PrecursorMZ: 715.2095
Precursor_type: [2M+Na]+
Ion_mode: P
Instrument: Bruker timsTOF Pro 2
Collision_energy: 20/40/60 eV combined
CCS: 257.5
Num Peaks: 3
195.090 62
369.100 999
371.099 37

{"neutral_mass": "346.1100", "formula": "C16H18N4O3S", "fragments": "195.090 C11H12N2Na+", "smiles": "CCc1nc(CS(=O)(=O)c2nccn2-c2cccc(C)c2C)no1", "name": "3-({[1-(2,3-dimethylphenyl)-1H-imidazol-2-yl]sulfonyl}methyl)-5-ethyl-1,2,4-oxadiazole"}
